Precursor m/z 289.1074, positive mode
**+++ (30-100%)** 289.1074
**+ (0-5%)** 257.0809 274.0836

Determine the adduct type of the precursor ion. [M+H]+. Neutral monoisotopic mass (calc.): 288.0998. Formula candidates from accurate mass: C16H16O5 (+1.2 ppm), C10H9FN10 (+1.9 ppm), C8H20N2O7S (+3.5 ppm), C10H17N4O4P (+4.8 ppm), C9H19ClF2N4S (+4.9 ppm); 20 CHNOPSFCl formulas within 5 ppm. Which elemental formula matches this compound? C16H16O5. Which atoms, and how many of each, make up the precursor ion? C16H17O5+. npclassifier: Shikimates and Phenylpropanoids > Coumarins > Pyranocoumarins. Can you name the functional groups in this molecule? methoxy, benzene ring. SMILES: COc1c2c(c(OC)c3oc(=O)ccc13)OC(C)(C)C=C2. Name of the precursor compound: Racemosin. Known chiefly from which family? Rutaceae. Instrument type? Orbitrap ID-X. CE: NCE 20%.
